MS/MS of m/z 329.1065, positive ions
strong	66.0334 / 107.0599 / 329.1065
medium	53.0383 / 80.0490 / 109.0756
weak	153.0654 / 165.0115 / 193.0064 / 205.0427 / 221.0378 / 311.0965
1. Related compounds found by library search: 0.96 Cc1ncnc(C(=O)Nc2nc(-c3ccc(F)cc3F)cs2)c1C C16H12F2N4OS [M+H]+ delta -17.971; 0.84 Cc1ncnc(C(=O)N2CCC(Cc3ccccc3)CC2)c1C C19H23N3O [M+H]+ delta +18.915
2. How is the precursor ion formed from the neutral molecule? [M+H]+
3. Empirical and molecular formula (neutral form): C16H16N4O2S
4. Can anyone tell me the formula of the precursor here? C16H17N4O2S+
5. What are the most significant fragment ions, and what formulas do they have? 311.0965 C16H15N4OS+, 221.0378 C10H9N2O2S+, 193.0064 C8H5N2O2S+, 109.0756 C6H9N2+, 107.0599 C6H7N2+
6. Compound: N-(6-Ethoxy-1,3-benzothiazol-2-yl)-5,6-dimethylpyrimidine-4-carboxamide
7. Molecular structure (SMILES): CCOc1ccc2nc(NC(=O)c3ncnc(C)c3C)sc2c1
8. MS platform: Orbitrap ID-X
9. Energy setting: stepped or merged NCE 20/45/60
